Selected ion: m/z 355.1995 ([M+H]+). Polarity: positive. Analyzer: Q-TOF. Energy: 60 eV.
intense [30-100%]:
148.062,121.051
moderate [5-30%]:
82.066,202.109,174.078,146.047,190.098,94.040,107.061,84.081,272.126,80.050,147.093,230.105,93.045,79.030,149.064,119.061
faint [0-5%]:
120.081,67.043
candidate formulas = C17H22N8O (+1.6 ppm), C17H30N4S2 (+2.9 ppm), C11H24F2N8O3 (-4.9 ppm), C10H27N8O4P (+8.3 ppm); 42 CHNOPSFCl formulas within 10 ppm
formula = C17H22N8O
fragments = 202.109 C10H12N5+, 174.078 C8H8N5+, 148.062 C6H6N5+, 121.051 C5H5N4+, 82.066 C5H8N+
groups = primary amine, piperidine
name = 1-[5-(1-{[1,2,4]triazolo[4,3-b]pyridazin-6-yl}piperidin-4-yl)-1,2,4-oxadiazol-3-yl]cyclopentan-1-amine
smiles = NC1(c2noc(C3CCN(c4ccc5nncn5n4)CC3)n2)CCCC1
